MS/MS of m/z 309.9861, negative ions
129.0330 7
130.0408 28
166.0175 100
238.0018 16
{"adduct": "[M-H]-", "candidate_formulas": "C12H4ClF6N (-0.9 ppm), C10H9ClF2NO4P (+2.6 ppm), C11H6ClN3O6 (-3.7 ppm); 33 CHNOPSFCl formulas within 5 ppm", "formula": "C11H6ClN3O6", "precursor_ion": "C11H5ClN3O6-", "fragments": "238.0018 C9H5ClN3O3-; 166.0175 C7H5ClN3-; 130.0408 C7H4N3-", "name": "Lodoxamide", "smiles": "N#Cc1cc(NC(=O)C(=O)O)c(Cl)c(NC(=O)C(=O)O)c1", "instrument": "Orbitrap ID-X", "collision_energy": "stepped or merged NCE 15/20/60"}
